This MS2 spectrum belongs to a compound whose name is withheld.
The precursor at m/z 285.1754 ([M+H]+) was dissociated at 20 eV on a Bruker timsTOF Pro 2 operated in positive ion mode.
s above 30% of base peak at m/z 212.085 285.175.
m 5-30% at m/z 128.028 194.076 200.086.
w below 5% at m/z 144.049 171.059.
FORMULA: C13H24N4OS
SMILES: Cc1nsc(N2CCC(CO)(NCC(C)C)CC2)n1
